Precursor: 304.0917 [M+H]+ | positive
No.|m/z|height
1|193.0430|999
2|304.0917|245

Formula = C15H14FN3OS
Rdbe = 10
Smiles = c1cc(NCc2nc3sc(C)c(C)c3c(=O)[nH]2)ccc1F
Instrument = Orbitrap ID-X
Collision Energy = 20% (normalized)
